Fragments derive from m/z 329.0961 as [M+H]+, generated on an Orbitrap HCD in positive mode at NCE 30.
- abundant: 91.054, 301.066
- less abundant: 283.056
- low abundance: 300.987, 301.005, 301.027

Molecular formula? C17H16N2O3S. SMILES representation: CCOC(=O)c1sc(C)c2c(=O)n(Cc3ccccc3)cnc12.
